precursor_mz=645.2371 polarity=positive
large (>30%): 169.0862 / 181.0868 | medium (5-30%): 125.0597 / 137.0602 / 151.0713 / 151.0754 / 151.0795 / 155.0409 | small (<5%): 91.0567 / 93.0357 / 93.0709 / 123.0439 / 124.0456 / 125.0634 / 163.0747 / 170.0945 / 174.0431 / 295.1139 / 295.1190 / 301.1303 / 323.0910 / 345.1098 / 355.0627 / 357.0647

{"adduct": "[2M+H]+", "formula": "C13H17F3N2O4", "fragments": "169.0862 C9H13O3+; 151.0754 C9H11O2+; 137.0602 C8H9O2+; 125.0597 C7H9O2+", "groups": "alcohol; methoxy; urea; benzene ring; trifluoromethyl", "smiles": "COc1cc(CNC(=O)NCC(F)(F)F)ccc1OCCO", "instrument": "Bruker timsTOF Pro 2", "collision_energy": "40 eV", "ccs": "227.2"}
